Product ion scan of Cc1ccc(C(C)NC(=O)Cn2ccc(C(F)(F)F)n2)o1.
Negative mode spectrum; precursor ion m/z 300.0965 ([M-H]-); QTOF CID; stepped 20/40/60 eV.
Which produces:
ProductMz | relative abundance | assignment
---: | ---: | ---:
300.097 | 326 | C13H13F3N3O2-
149.034 | 232 | C5H4F3N2-
135.018 | 141 | C4H2F3N2-
129.027 | 999 | C5H3F2N2-
109.021 | 65 | C5H2FN2-
89.015 | 67 | C5HN2-
82.011 | 86 | 
68.997 | 49 | CF3-
Ion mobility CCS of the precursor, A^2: 169.9
